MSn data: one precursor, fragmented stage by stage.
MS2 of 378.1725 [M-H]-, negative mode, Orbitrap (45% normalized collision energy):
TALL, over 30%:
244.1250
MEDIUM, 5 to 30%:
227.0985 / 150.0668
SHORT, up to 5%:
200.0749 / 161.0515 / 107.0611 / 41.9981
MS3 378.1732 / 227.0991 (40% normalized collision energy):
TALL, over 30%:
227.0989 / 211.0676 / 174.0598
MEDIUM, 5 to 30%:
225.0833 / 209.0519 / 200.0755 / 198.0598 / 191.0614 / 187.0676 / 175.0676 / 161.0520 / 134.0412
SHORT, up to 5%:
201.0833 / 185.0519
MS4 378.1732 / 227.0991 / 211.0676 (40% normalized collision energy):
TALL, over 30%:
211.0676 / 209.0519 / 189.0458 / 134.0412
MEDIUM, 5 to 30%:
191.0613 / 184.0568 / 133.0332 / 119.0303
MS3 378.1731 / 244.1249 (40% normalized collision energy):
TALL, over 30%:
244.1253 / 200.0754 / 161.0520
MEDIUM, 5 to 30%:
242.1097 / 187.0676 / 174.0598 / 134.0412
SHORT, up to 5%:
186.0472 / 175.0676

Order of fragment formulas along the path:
C21H21FN5O-, minus C7H9N3O gives C14H12FN2-, minus CH4 gives C13H8FN2-
C21H21FN5O-, minus C7H6N2O gives C14H15FN3-
Formula: C21H22FN5O
Smiles: O=C(CCc1cncnc1)N1CCCCC1c1ncc(-c2cccc(F)c2)[nH]1
